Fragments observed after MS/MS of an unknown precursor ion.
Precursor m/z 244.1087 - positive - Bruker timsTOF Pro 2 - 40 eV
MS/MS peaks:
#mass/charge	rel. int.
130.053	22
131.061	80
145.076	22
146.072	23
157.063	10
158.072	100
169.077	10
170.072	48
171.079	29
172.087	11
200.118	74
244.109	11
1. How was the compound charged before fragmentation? [M+H]+
2. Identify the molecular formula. C13H13N3O2
3. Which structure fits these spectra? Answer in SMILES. O=C(O)C1CCCN1c1ncnc2ccccc12
